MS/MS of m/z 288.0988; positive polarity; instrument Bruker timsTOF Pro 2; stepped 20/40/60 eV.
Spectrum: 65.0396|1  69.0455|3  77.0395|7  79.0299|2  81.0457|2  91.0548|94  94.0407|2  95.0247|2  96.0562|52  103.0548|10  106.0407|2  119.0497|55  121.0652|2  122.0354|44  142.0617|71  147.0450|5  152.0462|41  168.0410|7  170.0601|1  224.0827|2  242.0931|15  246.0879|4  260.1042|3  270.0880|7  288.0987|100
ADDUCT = [M+H]+
FORMULA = C14H13N3O4
SMILES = O=C(O)Cn1ccc(NC(=O)C2Cc3ccccc3O2)n1
NAME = 2-[3-(2,3-dihydro-1-benzofuran-2-amido)-1H-pyrazol-1-yl]acetic acid
